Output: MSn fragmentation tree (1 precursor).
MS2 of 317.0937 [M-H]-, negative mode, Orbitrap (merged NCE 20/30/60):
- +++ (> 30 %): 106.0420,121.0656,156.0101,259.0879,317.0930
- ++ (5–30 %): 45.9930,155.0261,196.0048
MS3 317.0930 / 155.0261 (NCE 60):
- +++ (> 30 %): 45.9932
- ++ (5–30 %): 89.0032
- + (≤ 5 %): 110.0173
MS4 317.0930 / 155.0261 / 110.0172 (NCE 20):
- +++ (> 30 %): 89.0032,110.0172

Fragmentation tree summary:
C16H14FN2O4-, minus C10H10O2 gives C6H4FN2O2-, minus HN2O gives C6H3FO-
What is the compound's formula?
C16H15FN2O4
Putative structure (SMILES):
c1c(NC(=O)COc2ccc(CC)cc2)ccc(F)c1[N+](=O)[O-]
